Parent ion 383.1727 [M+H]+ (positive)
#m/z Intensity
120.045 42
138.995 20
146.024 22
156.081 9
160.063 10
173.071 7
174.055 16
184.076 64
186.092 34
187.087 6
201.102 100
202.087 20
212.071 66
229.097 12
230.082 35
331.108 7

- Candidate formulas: C15H25F3N4O2S (+1.0 ppm), C19H27ClN2O4 (-1.3 ppm), C20H22N4O4 (+3.4 ppm), C18H24F2N4OS (+4.0 ppm), C16H28ClFN2O5 (-4.3 ppm); 44 CHNOPSFCl formulas within 5 ppm
- Which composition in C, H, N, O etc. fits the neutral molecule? C20H22N4O4
- Which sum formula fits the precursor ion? C20H23N4O4+
- Suggested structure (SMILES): NC(=O)c1ccccc1NC(=O)CCCCC(=O)Nc1ccccc1C(N)=O
- Instrument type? Orbitrap ID-X
- Collision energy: NCE 60
